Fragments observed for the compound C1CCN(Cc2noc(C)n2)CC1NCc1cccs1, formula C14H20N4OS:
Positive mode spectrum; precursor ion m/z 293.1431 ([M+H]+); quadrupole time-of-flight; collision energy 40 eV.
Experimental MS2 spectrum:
68.0498 3
70.0654 4
81.0572 2
82.0656 5
84.0812 10
94.0656 6
96.0812 96
97.0111 100
98.0970 4
109.0765 8
111.0921 5
121.0769 4
138.1030 39
139.0871 2
180.1137 21
